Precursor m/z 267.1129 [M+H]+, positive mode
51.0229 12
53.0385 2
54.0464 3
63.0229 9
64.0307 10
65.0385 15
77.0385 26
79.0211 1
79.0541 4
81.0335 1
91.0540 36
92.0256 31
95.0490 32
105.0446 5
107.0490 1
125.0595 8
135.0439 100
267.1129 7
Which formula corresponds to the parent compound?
C16H14N2O2
Give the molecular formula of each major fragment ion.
95.0490 C6H7O+, 92.0256 C6H4O+, 91.0540 C7H7+, 79.0541 C6H7+, 77.0385 C6H5+, 65.0385 C5H5+, 64.0307 C5H4+, 63.0229 C5H3+
Any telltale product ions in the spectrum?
91.0540 = benzyl/tropylium, 77.0385 = phenyl
Which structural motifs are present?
methoxy; benzene ring
Assigned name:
3-benzyl-5-(4-methoxyphenyl)-1,2,4-oxadiazole
Which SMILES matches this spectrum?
COc1ccc(-c2nc(Cc3ccccc3)no2)cc1
Instrument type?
Orbitrap ID-X, MSn scans merged into one pseudo-MS2
Collision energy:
NCE 20/30/40/60 merged
